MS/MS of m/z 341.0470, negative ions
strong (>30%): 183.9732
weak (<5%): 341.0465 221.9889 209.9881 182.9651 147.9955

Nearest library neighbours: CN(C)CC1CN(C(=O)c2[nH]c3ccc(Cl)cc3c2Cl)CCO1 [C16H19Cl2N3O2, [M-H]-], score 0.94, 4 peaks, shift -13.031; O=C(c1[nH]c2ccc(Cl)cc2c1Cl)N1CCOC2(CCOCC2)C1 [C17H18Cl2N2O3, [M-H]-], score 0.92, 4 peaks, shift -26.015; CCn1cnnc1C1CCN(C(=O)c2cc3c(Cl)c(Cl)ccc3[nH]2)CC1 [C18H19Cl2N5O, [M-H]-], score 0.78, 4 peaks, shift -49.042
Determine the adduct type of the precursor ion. [M-H]-
Computed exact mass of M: 342.0538
Molecular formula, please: C15H16Cl2N2O3
What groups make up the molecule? amide; methoxy; benzene ring; indole; morpholine; aryl chloride
Give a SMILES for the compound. COCC1CN(C(=O)c2[nH]c3ccc(Cl)cc3c2Cl)CCO1
MS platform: Bruker timsTOF Pro 2
CE: 40 eV
Collision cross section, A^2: 176.8
